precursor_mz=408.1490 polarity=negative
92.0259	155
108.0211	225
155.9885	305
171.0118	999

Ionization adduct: [M+HCOO]-
Which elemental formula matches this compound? C19H25NO4S
SMILES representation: CS(=O)(=O)c1ccc(OCC(=O)NC23CC4CC(CC(C4)C2)C3)cc1
Instrument: Bruker timsTOF Pro 2
Which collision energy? 60 eV
Collision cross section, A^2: 201.2
